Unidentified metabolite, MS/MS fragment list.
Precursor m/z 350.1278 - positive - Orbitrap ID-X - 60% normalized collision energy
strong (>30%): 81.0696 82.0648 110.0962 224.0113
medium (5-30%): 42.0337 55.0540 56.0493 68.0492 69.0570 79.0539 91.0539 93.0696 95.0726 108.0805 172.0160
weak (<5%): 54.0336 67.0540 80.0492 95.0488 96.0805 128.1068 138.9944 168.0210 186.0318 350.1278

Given [M+H]+, one obtains M = 350.1278 - 1.0073 = 349.1205 Da.
formula_candidates=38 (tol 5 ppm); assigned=C17H20ClN3O3; error=+3.4 ppm; rdbe=9
Fragment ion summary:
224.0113 C10H7ClNO3+, loss of C7H14N2
110.0962 C7H12N+, loss of C10H9ClN2O3
82.0648 C5H8N+, loss of C12H13ClN2O3
81.0696 C6H9+, loss of C11H12ClN3O3
68.0492 C4H6N+, loss of C13H15ClN2O3
Fragment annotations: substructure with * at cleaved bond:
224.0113 *C(=O)c1cc(Cl)cc2c1OCC(=O)N2C
110.0962 *C1CN2CCC1CC2
82.0648 *C1CCN(*)CC1
We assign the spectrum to Azasetron, formula C17H20ClN3O3, SMILES CN1C(=O)COc2c(C(=O)NC3CN4CCC3CC4)cc(Cl)cc21.
